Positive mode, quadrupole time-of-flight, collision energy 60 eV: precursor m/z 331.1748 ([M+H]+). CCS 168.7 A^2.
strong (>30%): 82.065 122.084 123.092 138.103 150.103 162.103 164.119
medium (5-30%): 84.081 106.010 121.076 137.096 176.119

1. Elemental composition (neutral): C15H21F3N4O
2. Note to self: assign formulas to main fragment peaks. 162.103 C9H12N3+; 150.103 C8H12N3+; 122.084 C7H10N2+
3. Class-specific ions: 84.081 = tetrahydropyridinium (piperidine type)
4. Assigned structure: Cc1nc(C)c(C)c(N2CCCC(C(=O)NCC(F)(F)F)C2)n1
